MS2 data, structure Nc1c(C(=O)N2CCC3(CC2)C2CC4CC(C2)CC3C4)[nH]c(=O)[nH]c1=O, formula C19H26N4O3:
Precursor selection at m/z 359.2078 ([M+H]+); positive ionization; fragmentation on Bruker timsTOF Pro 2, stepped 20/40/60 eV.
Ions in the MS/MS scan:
strong (>30%): 359.2097 [C19H27N4O3+] 206.1915 [C14H24N+]
medium (5-30%): 154.0253 [C5H4N3O3+] 126.0302 [C4H4N3O2+]
Collision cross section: 189.4
